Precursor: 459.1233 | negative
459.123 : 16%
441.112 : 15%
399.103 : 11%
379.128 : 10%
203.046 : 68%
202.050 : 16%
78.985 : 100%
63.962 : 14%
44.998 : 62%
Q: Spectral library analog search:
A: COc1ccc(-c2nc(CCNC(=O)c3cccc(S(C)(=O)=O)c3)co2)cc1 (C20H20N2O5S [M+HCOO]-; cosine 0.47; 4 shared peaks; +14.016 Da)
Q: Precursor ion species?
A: [M-H]-
Q: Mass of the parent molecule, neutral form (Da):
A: 460.1304
Q: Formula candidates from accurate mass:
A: C22H24N2O7S (+0.3 ppm), C15H19ClF2N10O3 (+1.6 ppm), C17H27F3N2O5S2 (-1.7 ppm), C14H27F2N6O3PS2 (+3.0 ppm), C18H23F2N4O6P (-3.8 ppm); 168 CHNOPSFCl formulas within 5 ppm
Q: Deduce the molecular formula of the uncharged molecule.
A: C22H24N2O7S
Q: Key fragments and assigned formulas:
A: 203.046 C10H7N2O3-, 202.050 C11H8NO3-, 78.985 CH3O2S-
Q: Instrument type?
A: Orbitrap ID-X
Q: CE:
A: NCE 30
